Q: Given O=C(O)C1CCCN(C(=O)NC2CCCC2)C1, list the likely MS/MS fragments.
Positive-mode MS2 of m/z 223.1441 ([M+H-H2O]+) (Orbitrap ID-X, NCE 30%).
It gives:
155.0821,29 C7H11N2O2+
112.0760,34 C6H10NO+
95.0129,23 C5H3O2+
84.0809,100 C5H10N+
69.0700,14 C5H9+
